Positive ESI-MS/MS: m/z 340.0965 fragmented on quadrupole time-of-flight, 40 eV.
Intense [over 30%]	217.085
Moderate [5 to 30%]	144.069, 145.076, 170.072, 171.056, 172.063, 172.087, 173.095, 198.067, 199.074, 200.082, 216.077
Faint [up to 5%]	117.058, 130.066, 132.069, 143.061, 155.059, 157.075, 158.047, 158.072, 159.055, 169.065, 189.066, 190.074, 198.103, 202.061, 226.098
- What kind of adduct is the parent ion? [M+H]+
- Which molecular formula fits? C14H17N3O5S
- SMILES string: COCCS(=O)(=O)Nc1ccc(-c2nn(C)cc2C(=O)O)cc1
